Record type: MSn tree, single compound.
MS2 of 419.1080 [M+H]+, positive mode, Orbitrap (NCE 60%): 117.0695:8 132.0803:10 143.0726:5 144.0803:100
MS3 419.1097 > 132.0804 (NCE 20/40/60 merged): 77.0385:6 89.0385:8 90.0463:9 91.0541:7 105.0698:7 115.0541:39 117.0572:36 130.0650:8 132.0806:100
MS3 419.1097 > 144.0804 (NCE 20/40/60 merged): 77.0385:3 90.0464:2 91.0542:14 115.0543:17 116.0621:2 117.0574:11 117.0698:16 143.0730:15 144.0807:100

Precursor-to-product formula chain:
C20H23N2O4S2+ -(C11H13NO4S2)-> C9H10N+
C20H23N2O4S2+ -(C10H13NO4S2)-> C10H10N+
- Which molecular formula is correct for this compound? C20H22N2O4S2
- Assigned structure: O=S1(=O)CC(NCCc2c[nH]c3ccccc23)C(S(=O)(=O)c2ccccc2)C1
